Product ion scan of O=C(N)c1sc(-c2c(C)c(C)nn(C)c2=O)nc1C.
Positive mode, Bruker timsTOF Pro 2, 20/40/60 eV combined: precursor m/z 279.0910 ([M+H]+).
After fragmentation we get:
70.995 <4>
135.056 <2> "C7H7N2O+"
136.022 <2>
138.038 <3>
164.017 <3>
164.083 <28>
207.059 <5>
234.070 <5> "C11H12N3OS+"
236.085 <8> "C11H14N3OS+"
250.064 <3> "C11H12N3O2S+"
262.065 <7> "C12H12N3O2S+"
279.091 <100> "C12H15N4O2S+"
Ion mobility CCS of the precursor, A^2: 158.7
